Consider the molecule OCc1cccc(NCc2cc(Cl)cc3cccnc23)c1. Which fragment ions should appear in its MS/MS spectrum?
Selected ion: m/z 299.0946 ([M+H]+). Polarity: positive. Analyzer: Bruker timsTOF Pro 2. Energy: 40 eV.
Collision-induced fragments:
strong (>30%): 176.027 [C10H7ClN+]
medium (5-30%): 141.058 [C10H7N+] 245.108 [C17H13N2+] 266.062 [C16H11ClN2+]
weak (<5%): 106.066 [C7H8N+] 140.050 [C10H6N+] 244.100 [C17H12N2+]
CCS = 168.6
